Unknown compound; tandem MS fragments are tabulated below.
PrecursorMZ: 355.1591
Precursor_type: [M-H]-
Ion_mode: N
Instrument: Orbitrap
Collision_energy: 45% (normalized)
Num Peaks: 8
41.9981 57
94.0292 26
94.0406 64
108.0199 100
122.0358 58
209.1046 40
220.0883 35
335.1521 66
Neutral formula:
C16H22F2N4O3
Please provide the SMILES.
O=C(Nc1ccn(CC(=O)N2CCOCC2)n1)C1CCC(F)(F)CC1
